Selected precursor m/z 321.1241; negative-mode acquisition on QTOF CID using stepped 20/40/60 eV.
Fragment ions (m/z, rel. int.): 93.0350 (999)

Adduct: [M-H]-
Formula: C19H18N2O3
Fragments: 93.0350 C6H5O-
Smiles: Cc1nc(C)c(C(=O)Nc2ccc(COc3ccccc3)cc2)o1
